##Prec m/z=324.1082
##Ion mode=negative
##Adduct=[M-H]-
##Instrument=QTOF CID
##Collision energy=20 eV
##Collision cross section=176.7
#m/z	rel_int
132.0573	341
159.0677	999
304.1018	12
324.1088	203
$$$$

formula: C14H14F3N5O
smiles: C(NC(=O)Nc1cnn(-c2ccccc2)n1)C1CC1C(F)(F)F
name: rac-1-(2-phenyl-2H-1,2,3-triazol-4-yl)-3-{[(1R,2R)-2-(trifluoromethyl)cyclopropyl]methyl}urea
